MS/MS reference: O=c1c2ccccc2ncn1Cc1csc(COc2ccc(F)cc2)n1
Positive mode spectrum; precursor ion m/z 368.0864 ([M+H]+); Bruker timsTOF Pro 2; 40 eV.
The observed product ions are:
97.046 (3)
110.007 (16)
111.015 (100)
125.041 (11)
135.061 (3)
149.041 (2)
161.064 (3)
163.056 (7)
164.054 (3)
174.038 (4)
178.067 (5)
181.012 (3)
188.051 (5)
189.059 (7)
194.044 (14)
202.033 (4)
205.012 (2)
222.039 (27)
257.062 (10)
Collision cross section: 173.1
